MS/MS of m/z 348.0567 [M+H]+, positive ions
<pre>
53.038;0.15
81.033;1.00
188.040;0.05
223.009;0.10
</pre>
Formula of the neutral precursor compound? C16H14ClN3O2S. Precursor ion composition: C16H15ClN3O2S+. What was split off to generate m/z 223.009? C6H7NO2. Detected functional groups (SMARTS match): amide; aniline nitrogen; benzene ring; furan; thiazole; aryl chloride. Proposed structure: O=C(Cc1csc(Nc2cccc(Cl)c2)n1)NCc1ccco1. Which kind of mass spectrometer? Orbitrap ID-X. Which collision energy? NCE 60%.
